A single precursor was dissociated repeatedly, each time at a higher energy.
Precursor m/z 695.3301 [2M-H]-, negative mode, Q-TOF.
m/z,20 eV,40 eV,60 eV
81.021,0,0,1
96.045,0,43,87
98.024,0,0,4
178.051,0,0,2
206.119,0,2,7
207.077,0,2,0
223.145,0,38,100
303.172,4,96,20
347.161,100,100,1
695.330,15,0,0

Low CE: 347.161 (C18H23N2O5-) most intense. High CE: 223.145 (C12H19N2O2-) most intense.
{"formula": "C18H24N2O5", "smiles": "O=C(O)c1ccc(CNC(=O)C2CC(=O)N(C3CCCCCC3)C2)o1", "name": "5-{[(1-cycloheptyl-5-oxopyrrolidin-3-yl)formamido]methyl}furan-2-carboxylic acid"}
